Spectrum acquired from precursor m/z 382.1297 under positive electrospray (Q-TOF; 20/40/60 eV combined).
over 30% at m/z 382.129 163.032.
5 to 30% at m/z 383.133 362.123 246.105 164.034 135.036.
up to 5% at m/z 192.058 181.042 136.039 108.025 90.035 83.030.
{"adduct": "[M+H]+", "formula": "C17H15F4N5O", "smiles": "O=C(c1nc2ccccn2c1F)N1CCC(n2ccc(C(F)(F)F)n2)CC1"}
